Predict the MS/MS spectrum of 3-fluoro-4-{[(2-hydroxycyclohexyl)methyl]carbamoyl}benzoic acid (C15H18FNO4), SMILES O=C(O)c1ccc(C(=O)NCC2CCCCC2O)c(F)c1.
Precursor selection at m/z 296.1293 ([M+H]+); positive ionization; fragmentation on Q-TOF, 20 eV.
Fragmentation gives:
major [>30%]: m/z 167.014 [C8H4FO3+] 184.041 [C8H7FNO3+] 196.041 [C9H7FNO3+] 278.119 [C15H17FNO3+]
moderate [5-30%]: m/z 95.086 [C7H11+]
minor [<5%]: m/z 296.129 [C15H19FNO4+]
